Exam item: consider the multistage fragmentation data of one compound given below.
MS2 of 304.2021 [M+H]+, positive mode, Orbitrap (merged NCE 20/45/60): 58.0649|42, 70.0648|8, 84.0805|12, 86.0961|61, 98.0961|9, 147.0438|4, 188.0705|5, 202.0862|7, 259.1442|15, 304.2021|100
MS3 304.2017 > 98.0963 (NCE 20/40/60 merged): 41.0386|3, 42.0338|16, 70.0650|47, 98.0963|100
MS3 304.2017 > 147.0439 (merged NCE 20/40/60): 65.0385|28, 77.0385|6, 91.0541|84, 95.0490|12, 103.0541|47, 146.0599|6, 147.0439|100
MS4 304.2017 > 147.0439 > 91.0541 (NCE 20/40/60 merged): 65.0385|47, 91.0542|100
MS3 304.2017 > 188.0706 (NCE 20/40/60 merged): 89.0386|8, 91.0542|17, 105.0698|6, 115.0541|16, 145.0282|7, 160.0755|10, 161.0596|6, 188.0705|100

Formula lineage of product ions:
C17H26N3O2+ -(C11H14N2O2)-> C6H12N+
C17H26N3O2+ -(C8H19N3)-> C9H7O2+ -(C2O2)-> C7H7+
C17H26N3O2+ -(C6H16N2)-> C11H10NO2+
Neutral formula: C17H25N3O2
Putative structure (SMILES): CN(C)CCCNCCCNc1cc(=O)oc2ccccc12
Any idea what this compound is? 4-[(3-{[3-(dimethylamino)propyl]amino}propyl)amino]-2H-chromen-2-one
